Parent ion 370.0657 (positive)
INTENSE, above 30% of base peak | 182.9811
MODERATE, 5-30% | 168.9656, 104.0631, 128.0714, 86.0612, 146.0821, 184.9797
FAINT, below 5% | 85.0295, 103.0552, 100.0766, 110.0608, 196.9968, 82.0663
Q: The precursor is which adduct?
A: [M+H]+
Q: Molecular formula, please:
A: C16H20BrNO4
Q: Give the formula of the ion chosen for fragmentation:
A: C16H21BrNO4+
Q: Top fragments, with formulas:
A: 182.9811 C8H8Br+; 168.9656 C7H6Br+; 146.0821 C6H12NO3+; 128.0714 C6H10NO2+; 104.0631 C8H8+; 103.0552 C8H7+; 86.0612 C4H8NO+; 85.0295 C4H5O2+
Q: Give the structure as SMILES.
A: CC(CC(=O)N1CCOC(CC(=O)O)C1)c1ccccc1Br
Q: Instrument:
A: Bruker timsTOF Pro 2
Q: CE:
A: 40 eV
Q: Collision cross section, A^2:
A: 171.2
